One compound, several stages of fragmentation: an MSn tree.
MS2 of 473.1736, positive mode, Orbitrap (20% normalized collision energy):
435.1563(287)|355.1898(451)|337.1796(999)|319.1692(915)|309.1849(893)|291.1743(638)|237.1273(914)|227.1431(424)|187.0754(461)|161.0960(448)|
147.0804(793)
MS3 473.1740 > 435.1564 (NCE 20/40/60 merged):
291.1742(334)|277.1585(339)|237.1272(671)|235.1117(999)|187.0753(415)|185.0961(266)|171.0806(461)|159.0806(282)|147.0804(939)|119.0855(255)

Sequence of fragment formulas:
C22H31FO8P+ -(FH3O)-> C22H28O7P+
Which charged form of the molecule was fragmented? [M+H]+
Composition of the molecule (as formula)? C22H30FO8P
Structure, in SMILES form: CC1CC2C3CCC4=CC(=O)C=CC4(C)C3(F)C(O)CC2(C)C1(O)C(=O)COP(=O)(O)O
